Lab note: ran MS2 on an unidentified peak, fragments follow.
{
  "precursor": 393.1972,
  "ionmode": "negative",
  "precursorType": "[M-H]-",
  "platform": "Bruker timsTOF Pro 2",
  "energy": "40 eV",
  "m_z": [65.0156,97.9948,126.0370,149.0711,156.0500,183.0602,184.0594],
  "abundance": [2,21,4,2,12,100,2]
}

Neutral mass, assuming [M-H]-: 393.1972 + 1.0073 = 394.2045 Da.
Within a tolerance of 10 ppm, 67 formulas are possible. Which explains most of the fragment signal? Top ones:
C12H30N10OS2 -0.2 ppm, 100%
C19H30N4O3S +1.6 ppm, 100%
C14H25F3N8O2 -2.0 ppm, 100%
Candidates C19H30N4O3S and C12H30N10OS2 share identical fragment coverage; final call C19H30N4O3S (+1.6 ppm, RDBE 7).
Breaking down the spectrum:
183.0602 C8H11N2OS-, loss of C11H18N2O2
156.0500 C7H10NOS-, loss of C12H19N3O2
126.0370 C6H8NS-, loss of C13H21N3O3
97.9948 C3H2N2S-, loss of C16H27N2O3
Parts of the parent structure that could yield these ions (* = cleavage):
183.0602 *Nc1ncc(C2CCOCC2)s1
97.9948 *Nc1ncc(*)s1
The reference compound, COC1CCN(C2CCCC2NC(=O)Nc2ncc(C3CCOCC3)s2)C1, has the formula C19H30N4O3S.
